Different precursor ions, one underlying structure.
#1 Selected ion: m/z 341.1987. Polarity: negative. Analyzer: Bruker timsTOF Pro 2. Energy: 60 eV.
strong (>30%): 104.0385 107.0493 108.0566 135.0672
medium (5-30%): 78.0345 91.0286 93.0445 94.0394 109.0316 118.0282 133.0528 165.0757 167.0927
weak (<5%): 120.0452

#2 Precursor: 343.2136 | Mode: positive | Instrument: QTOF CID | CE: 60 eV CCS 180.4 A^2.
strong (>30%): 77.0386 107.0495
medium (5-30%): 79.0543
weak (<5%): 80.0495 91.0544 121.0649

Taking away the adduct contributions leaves 342.2060 from 341.1987 as [M-H]-, 342.2063 from 343.2136 as [M+H]+.
Formula	C19H26N4O2
Fragments	from the [M+H]+ precursor, 107.0495 C7H7O+, 79.0543 C6H7+, 77.0386 C6H5+
Smiles	COC1CN(Cc2ccccc2OC2CCCC2)CC1c1c[nH]nn1
